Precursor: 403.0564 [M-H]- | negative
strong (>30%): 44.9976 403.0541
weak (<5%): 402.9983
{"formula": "C21H17BrN4", "instrument": "Orbitrap ID-X", "collision_energy": "NCE 20"}
